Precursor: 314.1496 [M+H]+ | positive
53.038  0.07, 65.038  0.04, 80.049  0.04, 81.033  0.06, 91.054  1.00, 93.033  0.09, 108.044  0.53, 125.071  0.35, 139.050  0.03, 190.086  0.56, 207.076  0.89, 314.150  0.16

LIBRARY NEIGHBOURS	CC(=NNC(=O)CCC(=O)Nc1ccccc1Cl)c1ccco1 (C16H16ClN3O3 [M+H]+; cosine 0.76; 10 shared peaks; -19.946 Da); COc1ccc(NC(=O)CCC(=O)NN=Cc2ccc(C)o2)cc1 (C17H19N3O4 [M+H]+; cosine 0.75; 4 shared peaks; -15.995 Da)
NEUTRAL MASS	313.1426
CANDIDATE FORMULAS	C15H21F2N3S (-0.3 ppm), C17H19N3O3 (-1.0 ppm), C12H19F4N3O2 (+3.1 ppm), C12H22F3N3OS (-4.0 ppm), C17H22ClF2N (+4.6 ppm); 18 CHNOPSFCl formulas within 5 ppm
FORMULA	C17H19N3O3
FRAGMENTS	207.076 C10H11N2O3+; 190.086 C11H12NO2+; 139.050 C6H7N2O2+; 125.071 C6H9N2O+; 108.044 C6H6NO+; 93.033 C6H5O+; 91.054 C7H7+; 80.049 C5H6N+
SMILES	CC(=NNC(=O)CCC(=O)NCc1ccccc1)c1ccco1
INSTRUMENT	Orbitrap ID-X
COLLISION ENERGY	merged NCE 15/20/60
